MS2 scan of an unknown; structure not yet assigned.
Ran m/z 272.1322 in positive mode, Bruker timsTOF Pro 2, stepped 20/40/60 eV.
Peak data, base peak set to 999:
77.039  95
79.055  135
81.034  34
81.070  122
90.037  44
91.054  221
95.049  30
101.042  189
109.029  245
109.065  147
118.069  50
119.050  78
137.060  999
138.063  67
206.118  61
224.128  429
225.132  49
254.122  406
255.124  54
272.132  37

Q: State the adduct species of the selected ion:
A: [M+H]+
Q: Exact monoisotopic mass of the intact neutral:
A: 271.1242
Q: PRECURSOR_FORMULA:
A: C13H22NO3S+
Q: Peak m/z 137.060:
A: C8H9O2+
Q: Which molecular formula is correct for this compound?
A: C13H21NO3S
Q: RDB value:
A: 4
Q: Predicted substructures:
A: amide, alcohol, thioether, furan
Q: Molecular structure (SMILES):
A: CSCCC(CO)NC(=O)c1occc1C(C)C
